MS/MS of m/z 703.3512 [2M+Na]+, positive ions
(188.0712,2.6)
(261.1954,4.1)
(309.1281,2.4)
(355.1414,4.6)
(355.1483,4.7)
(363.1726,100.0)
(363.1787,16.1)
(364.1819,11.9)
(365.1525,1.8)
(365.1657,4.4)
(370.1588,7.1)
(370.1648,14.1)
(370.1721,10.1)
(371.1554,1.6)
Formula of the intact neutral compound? C17H28N2O3S. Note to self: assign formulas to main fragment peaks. 261.1954 C16H25N2O+. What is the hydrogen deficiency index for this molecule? 5. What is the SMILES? C(NC(=O)N(CC)C(C)CS(C)(=O)=O)C(C)(C)c1ccccc1. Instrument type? Bruker timsTOF Pro 2. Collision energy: 40 eV. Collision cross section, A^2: 259.4.
